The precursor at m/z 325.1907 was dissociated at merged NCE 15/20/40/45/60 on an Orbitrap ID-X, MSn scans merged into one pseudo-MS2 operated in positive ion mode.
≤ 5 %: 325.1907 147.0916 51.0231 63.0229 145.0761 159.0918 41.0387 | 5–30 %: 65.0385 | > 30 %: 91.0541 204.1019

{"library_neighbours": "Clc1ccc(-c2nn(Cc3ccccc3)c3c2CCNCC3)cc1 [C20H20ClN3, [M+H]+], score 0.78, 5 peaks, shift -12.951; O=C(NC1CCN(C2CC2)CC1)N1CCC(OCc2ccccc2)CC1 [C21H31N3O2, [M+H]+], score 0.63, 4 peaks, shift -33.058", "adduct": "[M+H]+", "neutral_mass": "324.1838", "formula": "C20H24N2O2", "fragments": "204.1019 C12H14NO2+; 91.0541 C7H7+", "smiles": "c1ccc(CN(C)C(=O)CCC(=O)N(C)Cc2ccccc2)cc1", "name": "N,N'-dibenzyl-N,N'-dimethylbutanediamide"}
